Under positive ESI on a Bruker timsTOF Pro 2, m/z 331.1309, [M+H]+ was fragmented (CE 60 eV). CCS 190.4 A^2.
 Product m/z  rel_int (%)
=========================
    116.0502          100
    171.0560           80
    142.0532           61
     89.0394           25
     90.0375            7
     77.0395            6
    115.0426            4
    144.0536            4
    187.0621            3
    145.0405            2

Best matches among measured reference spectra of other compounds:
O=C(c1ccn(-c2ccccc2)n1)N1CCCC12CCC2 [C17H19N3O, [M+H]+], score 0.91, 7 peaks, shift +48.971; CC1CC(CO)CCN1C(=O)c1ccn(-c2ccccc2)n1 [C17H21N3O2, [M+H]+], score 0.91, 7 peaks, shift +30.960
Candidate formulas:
C16H23ClO5 (+0.7 ppm), C18H14N6O (+2.2 ppm), C10H24ClN4O4P (+3.8 ppm), C23H16F2 (+4.9 ppm), C14H20ClFN4O2 (-6.8 ppm); 62 CHNOPSFCl formulas within 10 ppm
What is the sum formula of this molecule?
C18H14N6O
Precursor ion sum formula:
C18H15N6O+
Neutral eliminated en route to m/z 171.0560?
C8H8N4
Report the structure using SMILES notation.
N(C(=O)c1ccn(-c2ccccc2)n1)c1cccc(-c2nnc[nH]2)c1
